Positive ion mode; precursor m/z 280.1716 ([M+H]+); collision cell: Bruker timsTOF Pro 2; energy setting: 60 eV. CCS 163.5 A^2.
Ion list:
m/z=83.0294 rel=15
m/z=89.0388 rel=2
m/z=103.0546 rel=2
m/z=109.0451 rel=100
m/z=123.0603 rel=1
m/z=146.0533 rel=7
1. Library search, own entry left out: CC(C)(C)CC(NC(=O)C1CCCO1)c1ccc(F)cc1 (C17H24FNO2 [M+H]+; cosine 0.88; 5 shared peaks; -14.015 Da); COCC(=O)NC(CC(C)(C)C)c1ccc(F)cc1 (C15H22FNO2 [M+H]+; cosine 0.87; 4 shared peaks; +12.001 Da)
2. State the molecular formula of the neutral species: C16H22FNO2
3. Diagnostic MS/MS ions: 109.0451 = fluorobenzyl
4. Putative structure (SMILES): CC(CC(=O)N1CC(C(C)O)C1)Cc1cccc(F)c1
